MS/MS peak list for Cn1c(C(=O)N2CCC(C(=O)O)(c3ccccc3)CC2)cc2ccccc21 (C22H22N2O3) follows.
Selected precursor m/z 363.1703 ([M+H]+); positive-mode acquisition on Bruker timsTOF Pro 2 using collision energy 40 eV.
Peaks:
89.039 [11], 91.055 [4], 100.040 [5], 117.070 [9], 128.063 [6], 129.070 [4], 130.066 [12], 131.086 [9], 143.086 [17], 145.099 [4], 158.061 [100], 160.113 [8], 186.092 [8], 204.102 [5]
CCS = 191.2
